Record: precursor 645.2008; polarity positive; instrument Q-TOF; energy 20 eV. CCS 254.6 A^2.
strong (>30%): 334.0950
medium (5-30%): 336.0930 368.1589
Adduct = [2M+Na]+
Formula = C12H17N5O3S
